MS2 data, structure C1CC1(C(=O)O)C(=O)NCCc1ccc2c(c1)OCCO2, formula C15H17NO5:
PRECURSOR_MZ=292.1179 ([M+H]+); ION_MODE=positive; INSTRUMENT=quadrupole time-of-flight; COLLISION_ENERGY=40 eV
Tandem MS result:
91.0549	27
95.0134	5
107.0497	6
113.0237	4
117.0704	3
119.0496	13
149.0602	4
163.0761	100
188.0714	6
206.0821	39
228.1023	4
256.0981	4
Collision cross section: 163.0
